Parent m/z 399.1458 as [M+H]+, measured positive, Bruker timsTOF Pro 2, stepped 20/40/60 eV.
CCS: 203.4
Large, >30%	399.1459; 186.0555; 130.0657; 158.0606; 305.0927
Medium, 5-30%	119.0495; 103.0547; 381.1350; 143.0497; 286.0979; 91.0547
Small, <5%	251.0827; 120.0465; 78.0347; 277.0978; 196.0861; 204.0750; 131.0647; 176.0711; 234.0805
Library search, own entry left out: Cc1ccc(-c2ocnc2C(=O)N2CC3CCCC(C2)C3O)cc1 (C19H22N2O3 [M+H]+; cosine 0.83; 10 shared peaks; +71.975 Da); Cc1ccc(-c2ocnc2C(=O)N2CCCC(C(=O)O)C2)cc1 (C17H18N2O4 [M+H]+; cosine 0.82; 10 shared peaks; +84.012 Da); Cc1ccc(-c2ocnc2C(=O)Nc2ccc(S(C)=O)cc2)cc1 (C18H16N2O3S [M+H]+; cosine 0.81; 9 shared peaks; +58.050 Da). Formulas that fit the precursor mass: C23H18N4O3 (+1.6 ppm), C15H23ClN8OS (-4.7 ppm), C12H26ClF3N4O3S (+4.8 ppm), C18H26F4OS2 (+6.0 ppm); 153 CHNOPSFCl formulas within 10 ppm. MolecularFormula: C23H18N4O3. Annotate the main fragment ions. 381.1350 C23H17N4O2+; 305.0927 C18H13N2O3+; 186.0555 C11H8NO2+; 158.0606 C10H8NO+; 143.0497 C10H7O+; 130.0657 C9H8N+; 120.0465 C7H6NO+; 91.0547 C7H7+. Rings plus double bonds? 17. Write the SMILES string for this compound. Cc1ccc(-c2ocnc2C(=O)Nc2cccc(C(=O)Nc3ccccn3)c2)cc1.
